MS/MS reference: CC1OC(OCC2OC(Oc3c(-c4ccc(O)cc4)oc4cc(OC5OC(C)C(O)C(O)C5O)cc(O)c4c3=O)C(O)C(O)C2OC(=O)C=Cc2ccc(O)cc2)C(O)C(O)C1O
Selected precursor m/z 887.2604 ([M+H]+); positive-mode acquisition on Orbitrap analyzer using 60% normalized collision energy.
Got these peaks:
strong (>30%): 147.0439 [C9H7O2+] 287.0553
medium (5-30%): 91.0539 [C7H7+] 119.0489 [C8H7O+]
weak (<5%): 65.0383 [C5H5+] 71.0489 [C4H7O+] 85.0282 [C4H5O2+] 121.0281 153.0180 [C7H5O4+] 165.0183
